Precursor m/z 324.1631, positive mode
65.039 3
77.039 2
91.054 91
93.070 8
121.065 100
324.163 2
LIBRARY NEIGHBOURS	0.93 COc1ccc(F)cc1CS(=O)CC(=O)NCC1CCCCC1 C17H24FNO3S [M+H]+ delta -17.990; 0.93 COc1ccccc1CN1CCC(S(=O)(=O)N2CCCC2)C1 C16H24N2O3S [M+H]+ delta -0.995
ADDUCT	[M+H]+
FORMULA	C17H25NO3S
PRECURSOR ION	C17H26NO3S+
DIAGNOSTIC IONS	91.054 = benzyl/tropylium
SMILES	COc1ccccc1CN(CC1CCCO1)C(=O)C(C)SC
INSTRUMENT	Bruker timsTOF Pro 2
COLLISION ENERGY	20/40/60 eV combined
CCS	171.5
